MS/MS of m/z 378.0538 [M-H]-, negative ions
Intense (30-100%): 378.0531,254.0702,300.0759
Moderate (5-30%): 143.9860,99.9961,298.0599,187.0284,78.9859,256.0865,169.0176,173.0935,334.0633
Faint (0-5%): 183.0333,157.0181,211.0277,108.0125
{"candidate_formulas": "C13H18ClN3O6S (+1.6 ppm), C15H17F3NO3PS (-2.1 ppm), C9H13F4N5O5S (+9.8 ppm); 160 CHNOPSFCl formulas within 10 ppm", "formula": "C13H18ClN3O6S", "fragments": "300.0759 C12H15ClN3O4-; 254.0702 C11H13ClN3O2-; 99.9961 C4H3ClN-", "smiles": "CS(=O)(=O)N(CC(=O)O)CC1CN(C(=O)c2cc(Cl)c[nH]2)CCO1", "name": "2-(N-{[4-(4-chloro-1H-pyrrole-2-carbonyl)morpholin-2-yl]methyl}methanesulfonamido)acetic acid", "instrument": "Bruker timsTOF Pro 2", "collision_energy": "stepped 20/40/60 eV", "ccs": "177.4"}
